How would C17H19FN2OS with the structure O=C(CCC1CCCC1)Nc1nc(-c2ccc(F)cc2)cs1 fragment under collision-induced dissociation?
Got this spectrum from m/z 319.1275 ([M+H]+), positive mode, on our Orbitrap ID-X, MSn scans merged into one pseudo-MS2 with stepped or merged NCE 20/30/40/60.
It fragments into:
43.0291|6 83.0291|9 109.0447|56 [C7H6F+] 124.0556|6 153.0167|23
168.0277|10 195.0386|100 [C9H8FN2S+] 319.1271|19 [C17H20FN2OS+]
